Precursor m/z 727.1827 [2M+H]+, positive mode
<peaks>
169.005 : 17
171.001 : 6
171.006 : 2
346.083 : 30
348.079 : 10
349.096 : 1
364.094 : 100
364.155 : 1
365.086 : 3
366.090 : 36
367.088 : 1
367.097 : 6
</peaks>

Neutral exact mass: 363.0874. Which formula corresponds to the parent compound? C18H18ClNO5. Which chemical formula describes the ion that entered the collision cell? C36H37Cl2N2O10+. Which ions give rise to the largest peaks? 364.094 C18H19ClNO5+; 346.083 C18H17ClNO4+; 169.005 C8H6ClO2+. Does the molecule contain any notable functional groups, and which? carboxylic acid; amide; methoxy; benzene ring; aryl chloride. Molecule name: 4-[4-(2-chloro-6-methoxybenzamido)phenoxy]butanoic acid. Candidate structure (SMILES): COc1cccc(Cl)c1C(=O)Nc1ccc(OCCCC(=O)O)cc1. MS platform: Bruker timsTOF Pro 2. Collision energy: 40 eV. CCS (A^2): 258.8.
